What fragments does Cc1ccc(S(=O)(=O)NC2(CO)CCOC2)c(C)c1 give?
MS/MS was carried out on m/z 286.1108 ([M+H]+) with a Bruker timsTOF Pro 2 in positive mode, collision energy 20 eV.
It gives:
mzs = [169.033, 105.071, 101.060, 186.060, 83.050, 71.050, 100.076, 82.066]
intensities = [100, 62, 55, 39, 12, 7, 7, 5]
CCS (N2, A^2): 159.5
